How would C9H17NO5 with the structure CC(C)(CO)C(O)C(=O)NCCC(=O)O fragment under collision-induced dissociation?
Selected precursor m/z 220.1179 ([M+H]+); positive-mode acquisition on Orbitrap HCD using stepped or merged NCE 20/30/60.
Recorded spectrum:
Peak m/z,Relative intensity %,label
43.0177,19,C2H3O+
55.0540,5,C4H7+
56.0128,5,C2H2NO+
57.0697,9,C4H9+
59.0490,6,C3H7O+
67.0539,14,C5H7+
69.0697,5,C5H9+
70.0284,19,C3H4NO+
72.0442,10,C3H6NO+
85.0646,12,C5H9O+
90.0547,100,C3H8NO2+
95.0489,6,C6H7O+
98.0236,12,C4H4NO2+
103.0752,7,C5H11O2+
116.0340,16,C4H6NO3+
124.0756,18,C7H10NO+
142.0862,7,C7H12NO2+
184.0967,26,C9H14NO3+
202.1072,32,C9H16NO4+
220.1178,25,C9H18NO5+
